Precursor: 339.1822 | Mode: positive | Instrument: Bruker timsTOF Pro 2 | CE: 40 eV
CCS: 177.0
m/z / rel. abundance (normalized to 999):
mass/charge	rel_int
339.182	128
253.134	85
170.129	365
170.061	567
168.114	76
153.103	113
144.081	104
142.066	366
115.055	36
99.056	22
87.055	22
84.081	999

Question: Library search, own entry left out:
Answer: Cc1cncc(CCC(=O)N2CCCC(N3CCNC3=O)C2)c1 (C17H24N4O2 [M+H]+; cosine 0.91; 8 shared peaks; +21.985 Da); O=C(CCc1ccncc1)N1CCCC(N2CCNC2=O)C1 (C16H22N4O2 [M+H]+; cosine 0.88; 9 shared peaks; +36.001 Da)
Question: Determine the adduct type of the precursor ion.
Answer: [M+H]+
Question: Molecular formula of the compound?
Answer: C19H22N4O2
Question: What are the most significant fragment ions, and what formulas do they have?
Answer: 253.134 C16H17N2O+, 170.129 C8H16N3O+, 170.061 C11H8NO+, 168.114 C8H14N3O+, 153.103 C8H13N2O+, 144.081 C10H10N+, 142.066 C10H8N+, 84.081 C5H10N+
Question: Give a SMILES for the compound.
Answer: O=C(Cc1cnc2ccccc2c1)N1CCCC(N2CCNC2=O)C1
Question: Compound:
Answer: 1-{1-[2-(quinolin-3-yl)acetyl]piperidin-3-yl}imidazolidin-2-one
